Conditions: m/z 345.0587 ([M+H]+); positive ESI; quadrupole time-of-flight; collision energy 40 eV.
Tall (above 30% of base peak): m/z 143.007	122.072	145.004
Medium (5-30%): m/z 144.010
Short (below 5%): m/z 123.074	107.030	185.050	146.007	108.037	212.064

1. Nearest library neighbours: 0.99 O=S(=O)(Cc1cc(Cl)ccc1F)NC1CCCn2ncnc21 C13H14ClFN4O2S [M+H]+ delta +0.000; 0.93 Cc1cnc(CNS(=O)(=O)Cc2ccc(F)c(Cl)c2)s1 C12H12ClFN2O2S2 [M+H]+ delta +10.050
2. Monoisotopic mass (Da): 344.0510
3. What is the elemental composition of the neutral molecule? C13H14ClFN4O2S
4. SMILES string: C1(NS(=O)(=O)Cc2ccc(F)c(Cl)c2)CCCn2ncnc21
